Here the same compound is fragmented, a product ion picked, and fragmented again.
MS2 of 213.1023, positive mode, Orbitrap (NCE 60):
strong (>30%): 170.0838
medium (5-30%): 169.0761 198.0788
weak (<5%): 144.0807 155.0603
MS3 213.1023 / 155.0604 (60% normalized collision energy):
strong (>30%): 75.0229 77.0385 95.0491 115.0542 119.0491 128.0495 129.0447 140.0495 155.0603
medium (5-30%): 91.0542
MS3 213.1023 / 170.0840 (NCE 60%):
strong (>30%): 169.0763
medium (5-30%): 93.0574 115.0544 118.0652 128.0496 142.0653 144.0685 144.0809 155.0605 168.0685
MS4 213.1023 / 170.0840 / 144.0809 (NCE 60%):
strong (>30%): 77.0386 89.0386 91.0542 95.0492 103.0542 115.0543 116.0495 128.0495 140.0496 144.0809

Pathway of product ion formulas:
C13H13N2O+, minus C3H6O gives C10H7N2+
C13H13N2O+, minus C2H3O gives C11H10N2+, minus CN gives C10H10N+
adduct: [M+H]+
formula: C13H12N2O
class: Alkaloids and derivatives / Harmala alkaloids
smiles: COc1ccc2c(c1)[nH]c1c(C)nccc12
name: Harmine
